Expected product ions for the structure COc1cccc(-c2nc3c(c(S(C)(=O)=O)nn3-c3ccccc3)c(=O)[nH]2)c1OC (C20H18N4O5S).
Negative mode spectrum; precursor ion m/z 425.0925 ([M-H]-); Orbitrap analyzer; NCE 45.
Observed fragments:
**Tall** 141.045 / 331.083 [C18H11N4O3-] / 409.060 [C19H13N4O5S-]
**Medium** 65.014 / 65.998 / 134.024 / 146.024 / 303.088 [C17H11N4O2-] / 313.072 [C18H9N4O2-] / 381.065 [C18H13N4O4S-] / 393.065 [C19H13N4O4S-] / 395.044 [C18H11N4O5S-] / 425.092 [C20H17N4O5S-]
**Short** 118.030 / 184.051 / 345.098 [C19H13N4O3-]
